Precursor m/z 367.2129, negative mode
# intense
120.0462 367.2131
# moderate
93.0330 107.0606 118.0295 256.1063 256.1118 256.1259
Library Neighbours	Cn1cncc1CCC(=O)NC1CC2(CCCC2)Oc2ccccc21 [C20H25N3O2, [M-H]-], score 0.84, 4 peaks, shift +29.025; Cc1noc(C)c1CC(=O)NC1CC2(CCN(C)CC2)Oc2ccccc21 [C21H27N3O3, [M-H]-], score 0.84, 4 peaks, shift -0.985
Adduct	[M-H]-
Neutral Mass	368.2212
Candidate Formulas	C21H28N4O2 (-2.9 ppm), C17H24N10 (+4.4 ppm), C16H31F3N4S (-5.4 ppm), C18H31F3O4 (+7.4 ppm), C13H33ClN8S (-9.7 ppm); 38 CHNOPSFCl formulas within 10 ppm
Formula	C21H28N4O2
Fragments	256.1063 C14H14N3O2-, 120.0462 C7H6NO-, 118.0295 C7H4NO-, 107.0606 C6H7N2-, 93.0330 C6H5O-
Groups	amide, tertiary amine, benzene ring, piperidine, pyrazole
Smiles	CN1CCC2(CC1)CC(NC(=O)CCc1ccnn1C)c1ccccc1O2
Instrument	Bruker timsTOF Pro 2
Collision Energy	20/40/60 eV combined
Ccs	195.5
